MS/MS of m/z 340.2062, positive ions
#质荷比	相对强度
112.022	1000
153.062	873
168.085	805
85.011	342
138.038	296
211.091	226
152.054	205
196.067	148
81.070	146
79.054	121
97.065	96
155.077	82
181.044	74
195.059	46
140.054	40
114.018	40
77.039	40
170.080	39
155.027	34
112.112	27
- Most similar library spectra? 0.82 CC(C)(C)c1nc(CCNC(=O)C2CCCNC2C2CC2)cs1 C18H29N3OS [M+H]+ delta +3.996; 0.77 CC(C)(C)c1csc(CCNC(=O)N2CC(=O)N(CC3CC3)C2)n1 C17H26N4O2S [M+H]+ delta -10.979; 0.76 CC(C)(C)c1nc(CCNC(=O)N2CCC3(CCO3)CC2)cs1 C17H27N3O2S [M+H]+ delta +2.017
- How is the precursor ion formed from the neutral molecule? [M+H]+
- What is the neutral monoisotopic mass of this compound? 339.1980
- Molecular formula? C17H29N3O2S
- formula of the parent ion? C17H30N3O2S+
- Assign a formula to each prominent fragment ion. 211.091 C10H15N2OS+, 168.085 C9H14NS+, 153.062 C8H11NS+, 138.038 C7H8NS+, 112.022 C5H6NS+
- Functional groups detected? alcohol, urea, thiazole
- Structure, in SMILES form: CC(C)(C)c1nc(CCNC(=O)N(C)CC2CCCC2O)cs1
- Chemical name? 1-[2-(2-tert-butyl-1,3-thiazol-4-yl)ethyl]-3-[(2-hydroxycyclopentyl)methyl]-3-methylurea
- MS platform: Bruker timsTOF Pro 2
- Which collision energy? 60 eV
- Collision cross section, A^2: 183.2
